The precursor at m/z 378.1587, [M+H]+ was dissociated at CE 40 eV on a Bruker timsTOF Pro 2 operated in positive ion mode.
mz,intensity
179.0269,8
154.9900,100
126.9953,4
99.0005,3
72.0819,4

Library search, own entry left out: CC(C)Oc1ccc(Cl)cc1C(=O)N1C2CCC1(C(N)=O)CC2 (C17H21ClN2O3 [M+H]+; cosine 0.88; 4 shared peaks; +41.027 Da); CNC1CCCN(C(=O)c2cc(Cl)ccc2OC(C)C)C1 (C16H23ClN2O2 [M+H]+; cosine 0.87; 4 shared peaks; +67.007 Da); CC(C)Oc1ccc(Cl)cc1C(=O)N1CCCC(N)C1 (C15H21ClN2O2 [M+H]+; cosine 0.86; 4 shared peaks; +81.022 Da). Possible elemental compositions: C19H24ClN3O3 (+2.1 ppm), C17H26ClF2N3S (+2.7 ppm), C16H28ClN3O3S (-6.8 ppm), C9H19F4N9O3 (-8.7 ppm), C16H26Cl2FN5 (-9.3 ppm); 96 CHNOPSFCl formulas within 10 ppm. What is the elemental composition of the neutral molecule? C19H24ClN3O3. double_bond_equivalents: 9. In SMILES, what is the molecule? CC(C)Oc1ccc(Cl)cc1C(=O)NC(c1nc(C2CC2)no1)C(C)C.
